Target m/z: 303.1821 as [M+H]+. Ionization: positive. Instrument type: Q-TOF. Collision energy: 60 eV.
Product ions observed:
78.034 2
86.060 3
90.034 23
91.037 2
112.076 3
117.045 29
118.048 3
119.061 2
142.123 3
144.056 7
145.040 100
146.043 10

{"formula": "C16H22N4O2", "smiles": "CC(C)(CN1CCOCC1)NC(=O)c1cnn2ccccc12"}
